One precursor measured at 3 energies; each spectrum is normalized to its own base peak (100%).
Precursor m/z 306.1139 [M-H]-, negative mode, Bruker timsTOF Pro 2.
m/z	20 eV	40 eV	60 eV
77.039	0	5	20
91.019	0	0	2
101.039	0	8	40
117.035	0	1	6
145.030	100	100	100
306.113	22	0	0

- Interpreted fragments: 145.030 C9H5O2-, 101.039 C8H5-
- Neutral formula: C19H17NO3
- Best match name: N-(2-ethyl-6-methylphenyl)-4-oxo-4H-chromene-2-carboxamide
- Identify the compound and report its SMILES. CCc1cccc(C)c1NC(=O)c1cc(=O)c2ccccc2o1
